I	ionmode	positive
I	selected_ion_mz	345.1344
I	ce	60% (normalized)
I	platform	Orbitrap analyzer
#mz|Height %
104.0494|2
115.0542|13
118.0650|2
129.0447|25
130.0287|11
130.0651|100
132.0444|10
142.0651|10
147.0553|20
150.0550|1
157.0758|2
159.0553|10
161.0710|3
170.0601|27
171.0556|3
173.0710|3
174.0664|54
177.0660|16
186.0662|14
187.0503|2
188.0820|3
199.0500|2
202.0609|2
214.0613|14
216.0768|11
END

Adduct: [M+H]+
Formula: C20H16N4O2
Class: Organoheterocyclic compounds > Diazanaphthalenes > Benzodiazines
Groups: lactam, benzene ring, indole, pyrimidine
Smiles: O=C1NCc2nc3ccccc3c(=O)n2C1Cc1c[nH]c2ccccc12
Name: Glyantrypine
Main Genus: Aspergillus
